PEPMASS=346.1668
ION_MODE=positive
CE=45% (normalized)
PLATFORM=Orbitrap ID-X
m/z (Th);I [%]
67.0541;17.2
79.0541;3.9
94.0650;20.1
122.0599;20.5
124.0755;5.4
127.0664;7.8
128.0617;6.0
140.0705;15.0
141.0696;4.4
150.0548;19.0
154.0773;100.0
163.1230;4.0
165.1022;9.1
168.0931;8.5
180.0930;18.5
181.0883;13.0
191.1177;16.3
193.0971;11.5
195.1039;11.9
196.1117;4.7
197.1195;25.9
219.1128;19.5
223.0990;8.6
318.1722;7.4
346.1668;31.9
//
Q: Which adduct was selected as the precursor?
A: [M+H]+
Q: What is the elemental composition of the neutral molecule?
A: C17H20FN5O2
Q: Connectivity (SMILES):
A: n1cnc(N2CCN(C(=O)c3onc4c3CCCC4)CC2)c(F)c1C
